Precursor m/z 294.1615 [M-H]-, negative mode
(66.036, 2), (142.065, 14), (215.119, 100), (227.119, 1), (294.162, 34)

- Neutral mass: 295.1685
- Assigned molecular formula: C18H21N3O
- Which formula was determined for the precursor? C18H20N3O-
- Unsaturation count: 10
- What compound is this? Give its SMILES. c1ccc2c(CC3COCCN3Cc3cc[nH]c3)c[nH]c2c1
- Instrument: Bruker timsTOF Pro 2
- CE: stepped 20/40/60 eV
- Collision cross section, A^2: 169.1
